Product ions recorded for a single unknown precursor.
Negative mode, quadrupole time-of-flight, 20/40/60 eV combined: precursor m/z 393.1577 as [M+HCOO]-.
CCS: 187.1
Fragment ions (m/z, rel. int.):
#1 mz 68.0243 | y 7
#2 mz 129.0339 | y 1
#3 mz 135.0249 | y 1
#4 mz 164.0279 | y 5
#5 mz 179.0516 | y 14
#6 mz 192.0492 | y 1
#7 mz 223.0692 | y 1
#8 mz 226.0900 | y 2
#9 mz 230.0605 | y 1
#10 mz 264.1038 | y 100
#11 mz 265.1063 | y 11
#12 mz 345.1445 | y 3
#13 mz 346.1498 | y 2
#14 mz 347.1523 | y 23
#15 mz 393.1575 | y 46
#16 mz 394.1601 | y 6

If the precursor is [M+HCOO]-, then M = 393.1577 - 44.9982 = 348.1595 Da.
formula_candidates=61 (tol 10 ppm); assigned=C17H21FN4O3; error=-0.8 ppm; rdbe=9
Main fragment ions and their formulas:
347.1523 C17H20FN4O3-, loss of formic acid from the adduct (CH2O2)
264.1038 C14H15FNO3-, loss of C4H7N3O2
179.0516 C10H8FO2-, loss of C8H14N4O3
68.0243 C2H2N3-, loss of C16H20FNO5
Assign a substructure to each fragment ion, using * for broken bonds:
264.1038 *C1(O)CCN(C(=O)CCc2ccc(OC)c(F)c2)C1
179.0516 *C(=O)CCc1ccc(OC)c(F)c1
68.0243 *n1ccnn1
Note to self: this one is COc1ccc(CCC(=O)N2CCC(O)(Cn3ccnn3)C2)cc1F, C17H21FN4O3.
